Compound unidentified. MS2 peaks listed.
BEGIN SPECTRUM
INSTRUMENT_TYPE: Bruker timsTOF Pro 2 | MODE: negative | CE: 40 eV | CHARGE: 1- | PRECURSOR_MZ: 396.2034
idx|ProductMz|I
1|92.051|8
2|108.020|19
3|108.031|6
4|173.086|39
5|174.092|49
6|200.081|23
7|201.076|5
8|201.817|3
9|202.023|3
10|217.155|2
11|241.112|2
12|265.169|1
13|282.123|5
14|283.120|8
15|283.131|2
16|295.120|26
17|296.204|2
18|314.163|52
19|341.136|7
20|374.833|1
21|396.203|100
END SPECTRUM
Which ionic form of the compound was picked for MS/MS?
[M-H]-
State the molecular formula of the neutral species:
C21H27N5O3
Output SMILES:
CC1CC1C(=O)Nc1ccc(C(=O)Nc2cnn(CCN3CCOCC3)c2)cc1
